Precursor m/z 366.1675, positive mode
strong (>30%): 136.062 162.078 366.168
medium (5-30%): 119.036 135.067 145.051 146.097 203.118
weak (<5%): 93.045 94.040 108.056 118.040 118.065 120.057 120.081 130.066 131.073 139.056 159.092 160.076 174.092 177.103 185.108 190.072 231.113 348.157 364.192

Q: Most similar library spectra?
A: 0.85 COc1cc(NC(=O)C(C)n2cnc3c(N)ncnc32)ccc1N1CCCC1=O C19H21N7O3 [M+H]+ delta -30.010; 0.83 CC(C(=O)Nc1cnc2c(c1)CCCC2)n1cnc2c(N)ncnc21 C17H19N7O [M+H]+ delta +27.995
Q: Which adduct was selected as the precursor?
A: [M+H]+
Q: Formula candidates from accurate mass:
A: C18H19N7O2 (+0.5 ppm), C12H25Cl2N9 (-2.1 ppm), C14H27N3O6S (-5.0 ppm), C13H25FN5O4P (-7.1 ppm), C9H22F3N7O5 (-8.8 ppm); 67 CHNOPSFCl formulas within 10 ppm
Q: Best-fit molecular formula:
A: C18H19N7O2
Q: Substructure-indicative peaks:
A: 136.062 = protonated adenine
Q: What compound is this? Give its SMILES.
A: CC(C(=O)Nc1ccc2c(c1)CCN(C)C2=O)n1cnc2c(N)ncnc21
Q: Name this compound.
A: 2-(6-amino-9H-purin-9-yl)-N-(2-methyl-1-oxo-1,2,3,4-tetrahydroisoquinolin-6-yl)propanamide
Q: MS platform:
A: Bruker timsTOF Pro 2
Q: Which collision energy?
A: stepped 20/40/60 eV
Q: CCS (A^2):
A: 192.4
